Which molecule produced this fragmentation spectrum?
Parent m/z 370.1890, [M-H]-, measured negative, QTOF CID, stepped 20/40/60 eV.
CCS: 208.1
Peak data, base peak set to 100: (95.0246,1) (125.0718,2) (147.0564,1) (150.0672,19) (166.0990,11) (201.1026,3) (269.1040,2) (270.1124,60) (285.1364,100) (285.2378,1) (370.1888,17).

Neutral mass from [M-H]-: 370.1890 + 1.0073 = 371.1963 Da.
Mass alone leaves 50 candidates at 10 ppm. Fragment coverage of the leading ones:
C19H25N5O3 +1.4 ppm, 99%
C14H26ClN9O +3.8 ppm, 99%
C13H26N9O2P +4.2 ppm, 99%
Fragment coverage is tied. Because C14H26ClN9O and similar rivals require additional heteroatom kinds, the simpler C19H25N5O3 is chosen (+1.4 ppm; RDBE 10).
Fragment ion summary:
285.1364 C15H17N4O2-, loss of C4H7NO
166.0990 C8H12N3O-, loss of C11H12N2O2
150.0672 C7H8N3O-, loss of C12H16N2O2
The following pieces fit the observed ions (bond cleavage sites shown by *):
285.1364 *Nc1ccc(C(=O)N2CCC(c3nc(C)no3)CC2)cc1
166.0990 *N1CCC(c2nc(C)no2)CC1
150.0672 *c1noc(C2CCN(*)CC2)n1
Structure: Cc1noc(C2CCN(C(=O)c3ccc(NC(=O)NC(C)C)cc3)CC2)n1 (C19H25N5O3).
Remember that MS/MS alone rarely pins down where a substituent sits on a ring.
